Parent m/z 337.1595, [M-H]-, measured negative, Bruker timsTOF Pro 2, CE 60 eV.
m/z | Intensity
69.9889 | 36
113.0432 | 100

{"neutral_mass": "338.1664", "precursor_ion": "C17H25N2O3S-", "formula": "C17H26N2O3S", "rdbe": "6", "groups": "carboxylic acid, amide, piperidine, thiazole", "name": "3-{1-[2-methyl-4-(2-methylpropyl)-1,3-thiazole-5-carbonyl]piperidin-4-yl}propanoic acid", "smiles": "Cc1nc(CC(C)C)c(C(=O)N2CCC(CCC(=O)O)CC2)s1"}
